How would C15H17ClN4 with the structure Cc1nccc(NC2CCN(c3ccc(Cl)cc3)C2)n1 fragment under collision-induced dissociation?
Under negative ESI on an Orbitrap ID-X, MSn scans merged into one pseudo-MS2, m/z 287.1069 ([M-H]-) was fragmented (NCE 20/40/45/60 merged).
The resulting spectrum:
108.057 100
287.106 44
67.030 24
40.019 10
148.088 7
107.061 5
126.011 4
